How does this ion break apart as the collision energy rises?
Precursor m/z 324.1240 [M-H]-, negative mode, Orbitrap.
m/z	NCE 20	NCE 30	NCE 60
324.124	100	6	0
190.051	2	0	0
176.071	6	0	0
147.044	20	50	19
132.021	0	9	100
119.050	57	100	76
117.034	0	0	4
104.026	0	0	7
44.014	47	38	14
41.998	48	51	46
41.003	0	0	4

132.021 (C8H4O2-) becomes the base peak at high energy, while 324.124 (C19H18NO4-) holds that role at low energy.
FRAGMENTS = 147.044 C9H7O2-; 132.021 C8H4O2-; 119.050 C8H7O-; 44.014 CH2NO-; 41.998 CNO-
FORMULA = C19H19NO4
SMILES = c1(C(O)CCNC(=O)c2cc3cccc(OC)c3o2)ccccc1
